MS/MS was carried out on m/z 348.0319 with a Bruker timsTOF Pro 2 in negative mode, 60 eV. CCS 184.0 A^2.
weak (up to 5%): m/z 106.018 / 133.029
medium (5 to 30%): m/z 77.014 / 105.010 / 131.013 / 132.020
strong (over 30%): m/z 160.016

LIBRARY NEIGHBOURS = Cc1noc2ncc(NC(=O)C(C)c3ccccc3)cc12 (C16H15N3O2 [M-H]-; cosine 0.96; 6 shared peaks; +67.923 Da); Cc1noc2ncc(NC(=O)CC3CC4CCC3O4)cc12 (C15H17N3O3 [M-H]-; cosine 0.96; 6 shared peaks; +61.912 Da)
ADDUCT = [M-H]-
NEUTRAL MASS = 349.0385
FORMULA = C16H13Cl2N3O2
FRAGMENTS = 160.016 C7H2N3O2-, 132.020 C6H2N3O-
RDBE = 11
SMILES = c1nc2onc(C)c2cc1NC(=O)C(C)c1ccc(Cl)c(Cl)c1
NAME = 2-(3,4-dichlorophenyl)-N-{3-methyl-[1,2]oxazolo[5,4-b]pyridin-5-yl}propanamide
